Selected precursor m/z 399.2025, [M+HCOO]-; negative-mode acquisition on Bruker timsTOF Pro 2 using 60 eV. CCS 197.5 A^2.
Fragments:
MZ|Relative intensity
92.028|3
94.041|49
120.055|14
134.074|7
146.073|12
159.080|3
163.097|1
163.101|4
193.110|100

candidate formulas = C17H32F2O3S (+0.8 ppm), C13H31N4O5P (+3.1 ppm), C20H26N4O2 (-3.6 ppm), C16H22N10 (+4.0 ppm), C17H29F3O4 (+7.1 ppm); 36 CHNOPSFCl formulas within 10 ppm
formula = C20H26N4O2
fragments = 193.110 C9H13N4O-; 146.073 C8H8N3-; 94.041 C4H4N3-
smiles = Cc1ccc(CCC(=O)NC2CCOCC2Nc2ccncn2)c(C)c1
